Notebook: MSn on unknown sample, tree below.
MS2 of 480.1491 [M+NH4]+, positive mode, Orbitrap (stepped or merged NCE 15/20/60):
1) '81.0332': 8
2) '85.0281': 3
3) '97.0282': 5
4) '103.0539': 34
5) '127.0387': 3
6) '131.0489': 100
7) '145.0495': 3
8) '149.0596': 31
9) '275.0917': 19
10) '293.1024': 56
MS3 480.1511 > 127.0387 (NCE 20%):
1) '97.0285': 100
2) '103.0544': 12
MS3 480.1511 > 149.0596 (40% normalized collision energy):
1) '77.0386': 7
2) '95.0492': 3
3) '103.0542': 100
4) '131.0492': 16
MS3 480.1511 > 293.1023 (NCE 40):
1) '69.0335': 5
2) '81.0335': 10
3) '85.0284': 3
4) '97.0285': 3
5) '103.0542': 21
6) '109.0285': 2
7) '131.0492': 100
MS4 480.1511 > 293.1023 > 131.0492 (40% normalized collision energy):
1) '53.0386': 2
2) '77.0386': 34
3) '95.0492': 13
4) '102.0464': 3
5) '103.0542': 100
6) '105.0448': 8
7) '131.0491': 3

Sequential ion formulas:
C22H26NO11+ -(C16H19NO8)-> C6H7O3+
C22H26NO11+ -(C13H17NO9)-> C9H9O2+
C22H26NO11+ -(C7H9NO5)-> C15H17O6+ -(C6H10O5)-> C9H7O+
FORMULA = C22H22O11
CLASS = Phenylpropanoids and polyketides / Tannins
SMILES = O=C(C=Cc1ccccc1)OCC1OC(OC(=O)c2cc(O)c(O)c(O)c2)C(O)C(O)C1O
NAME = 1-O-Galloyl-6-O-cinnamoylglucose
